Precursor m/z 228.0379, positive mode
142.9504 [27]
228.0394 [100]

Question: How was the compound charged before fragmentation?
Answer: [M+H-H2O]+
Question: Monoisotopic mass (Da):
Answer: 245.0412
Question: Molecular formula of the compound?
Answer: C9H6F3N3O2
Question: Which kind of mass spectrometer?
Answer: Orbitrap ID-X
Question: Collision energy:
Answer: 20% (normalized)
